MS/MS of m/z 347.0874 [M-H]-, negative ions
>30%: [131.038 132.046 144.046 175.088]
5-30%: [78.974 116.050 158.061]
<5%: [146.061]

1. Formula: C17H17FN2O3S
2. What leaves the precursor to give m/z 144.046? C8H10FNO2S
3. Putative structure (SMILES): O=C1Cc2ccccc2N1CCNS(=O)(=O)Cc1ccc(F)cc1
4. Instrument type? Bruker timsTOF Pro 2
5. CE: 60 eV
6. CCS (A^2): 169.7
